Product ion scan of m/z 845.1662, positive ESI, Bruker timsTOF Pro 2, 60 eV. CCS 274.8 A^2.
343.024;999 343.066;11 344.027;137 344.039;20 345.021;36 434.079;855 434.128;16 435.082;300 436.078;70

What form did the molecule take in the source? [2M+Na]+. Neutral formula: C20H17N3O5S.
